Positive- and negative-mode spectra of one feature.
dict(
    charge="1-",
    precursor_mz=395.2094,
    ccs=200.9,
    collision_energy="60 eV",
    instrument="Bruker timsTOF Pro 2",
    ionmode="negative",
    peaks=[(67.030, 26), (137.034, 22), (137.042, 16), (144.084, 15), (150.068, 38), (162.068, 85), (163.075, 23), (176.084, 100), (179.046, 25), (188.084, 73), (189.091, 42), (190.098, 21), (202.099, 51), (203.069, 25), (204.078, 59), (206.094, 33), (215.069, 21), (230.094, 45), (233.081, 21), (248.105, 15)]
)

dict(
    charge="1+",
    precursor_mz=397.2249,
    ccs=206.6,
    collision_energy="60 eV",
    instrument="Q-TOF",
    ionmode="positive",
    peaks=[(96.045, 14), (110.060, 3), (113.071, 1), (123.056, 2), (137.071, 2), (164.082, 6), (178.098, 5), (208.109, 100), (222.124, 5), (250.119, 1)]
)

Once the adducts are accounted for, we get 396.2167 from 395.2094 as [M-H]-; 396.2176 from 397.2249 as [M+H]+.
{"formula": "C22H28N4O3", "fragments": "from the [M-H]- precursor, 204.078 C10H10N3O2-, 202.099 C11H12N3O-, 188.084 C10H10N3O-, 176.084 C9H10N3O-, 162.068 C8H8N3O-", "smiles": "Cc1nc(N2CCOCC2)[nH]c(=O)c1CCC(=O)N1Cc2ccccc2CC1C"}
